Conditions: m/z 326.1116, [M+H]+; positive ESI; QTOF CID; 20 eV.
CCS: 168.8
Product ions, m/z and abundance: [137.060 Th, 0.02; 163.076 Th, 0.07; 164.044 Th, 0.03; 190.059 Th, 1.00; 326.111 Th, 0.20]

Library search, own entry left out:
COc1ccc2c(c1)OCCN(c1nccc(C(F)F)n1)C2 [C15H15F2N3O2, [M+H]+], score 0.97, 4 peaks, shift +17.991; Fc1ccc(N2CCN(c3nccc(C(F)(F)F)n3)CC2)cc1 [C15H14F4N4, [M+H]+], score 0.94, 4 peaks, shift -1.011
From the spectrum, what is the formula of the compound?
C15H14F3N3O2
Report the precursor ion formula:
C15H15F3N3O2+
Give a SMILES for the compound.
COc1ccc2c(c1)OCCN(c1nccc(C(F)(F)F)n1)C2
